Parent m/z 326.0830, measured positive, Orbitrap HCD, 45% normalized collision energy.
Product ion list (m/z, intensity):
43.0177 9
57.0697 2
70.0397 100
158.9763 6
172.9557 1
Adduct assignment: [M+H]+
What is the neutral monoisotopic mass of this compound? 325.0749
What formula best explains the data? C15H17Cl2N3O
Known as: Diniconazole
Give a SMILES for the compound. CC(C)(C)C(O)C(=Cc1ccc(Cl)cc1Cl)n1cncn1
